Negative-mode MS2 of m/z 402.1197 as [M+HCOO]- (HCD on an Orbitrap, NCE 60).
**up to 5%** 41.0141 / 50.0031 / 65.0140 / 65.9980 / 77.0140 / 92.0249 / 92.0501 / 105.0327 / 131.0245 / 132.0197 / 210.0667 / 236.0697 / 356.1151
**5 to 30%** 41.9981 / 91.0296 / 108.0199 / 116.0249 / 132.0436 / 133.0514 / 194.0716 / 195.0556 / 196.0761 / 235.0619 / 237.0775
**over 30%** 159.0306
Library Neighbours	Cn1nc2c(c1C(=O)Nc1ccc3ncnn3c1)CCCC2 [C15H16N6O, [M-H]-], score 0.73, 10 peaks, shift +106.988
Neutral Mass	357.1226
Candidate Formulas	C15H16ClN9 (-0.6 ppm), C20H15N5O2 (-3.0 ppm), C11H22F2N5O2PS (+4.2 ppm), C14H19F4NO5 (+4.4 ppm), C12H21F6NO2S (+5.0 ppm); 37 CHNOPSFCl formulas within 5 ppm
Formula	C20H15N5O2
Fragments	237.0775 C13H9N4O-; 235.0619 C13H7N4O-; 196.0761 C13H10NO-; 159.0306 C7H3N4O-; 133.0514 C6H5N4-; 132.0436 C6H4N4-; 116.0249 C6H2N3-; 41.9981 CNO-
Diagnostic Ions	41.9981 = cyanate
Smiles	O=C(Nc1ccccc1)c1cccc(C(=O)Nc2ccc3nncn3c2)c1
